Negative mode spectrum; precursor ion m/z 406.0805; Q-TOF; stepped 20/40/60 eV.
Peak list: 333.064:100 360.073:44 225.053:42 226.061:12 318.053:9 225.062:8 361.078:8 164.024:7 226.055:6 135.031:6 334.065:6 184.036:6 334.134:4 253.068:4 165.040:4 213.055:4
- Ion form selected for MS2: [M+HCOO]-
- Monoisotopic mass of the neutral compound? 361.0820
- Which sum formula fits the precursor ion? C14H15F3N5O4S-
- Fragment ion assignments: 360.073 C13H13F3N5O2S-, 333.064 C12H12F3N4O2S-, 318.053 C12H11F3N3O2S-
- Interpret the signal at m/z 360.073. C13H13F3N5O2S-
- Losses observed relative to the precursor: CH2O2 (formic acid from the adduct) to 360.073
- Best-fit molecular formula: C13H14F3N5O2S
- Unsaturation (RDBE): 8
- Notes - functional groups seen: sulfonamide, benzene ring, pyrazole, trifluoromethyl
- Top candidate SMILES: O=S(=O)(c1cnn(-c2ccc(C(=N)N)c(C(F)(F)F)c2)c1)N(C)C
